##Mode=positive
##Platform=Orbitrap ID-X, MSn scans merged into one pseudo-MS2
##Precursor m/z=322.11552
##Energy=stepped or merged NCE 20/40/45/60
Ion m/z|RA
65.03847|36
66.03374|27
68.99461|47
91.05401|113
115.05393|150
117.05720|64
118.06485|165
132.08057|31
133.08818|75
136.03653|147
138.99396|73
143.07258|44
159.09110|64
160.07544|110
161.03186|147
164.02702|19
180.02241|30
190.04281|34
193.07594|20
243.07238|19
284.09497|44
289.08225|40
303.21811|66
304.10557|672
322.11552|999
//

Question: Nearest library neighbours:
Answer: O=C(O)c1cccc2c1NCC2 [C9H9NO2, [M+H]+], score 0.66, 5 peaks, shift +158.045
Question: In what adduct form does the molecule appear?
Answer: [M+H]+
Question: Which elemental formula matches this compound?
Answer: C16H14F3N3O
Question: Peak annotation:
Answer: 304.10557 C16H13F3N3+, 161.03186 C6H4F3N2+, 160.07544 C10H10NO+, 133.08818 C9H11N+, 118.06485 C8H8N+, 117.05720 C8H7N+, 115.05393 C9H7+, 91.05401 C7H7+
Question: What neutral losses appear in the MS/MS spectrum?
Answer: H2O (water) to 304.10557
Question: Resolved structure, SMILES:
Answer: Cc1nc(C(=O)N2c3ccccc3CC2C)cc(C(F)(F)F)n1
